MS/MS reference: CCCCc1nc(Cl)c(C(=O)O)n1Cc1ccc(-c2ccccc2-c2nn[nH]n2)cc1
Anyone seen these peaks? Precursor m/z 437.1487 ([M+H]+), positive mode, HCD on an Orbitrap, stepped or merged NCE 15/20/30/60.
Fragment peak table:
strong (>30%): 180.0810 190.0654 207.0921 [C14H11N2+] 235.0984 [C14H11N4+]
medium (5-30%): 153.0698 [C12H9+] 178.0780 191.0731 192.0684 203.0587 [C8H12ClN2O2+] 205.0765 206.0843
weak (<5%): 140.0495 152.0622 [C12H8+] 163.0543 [C13H7+] 167.0731 179.0732
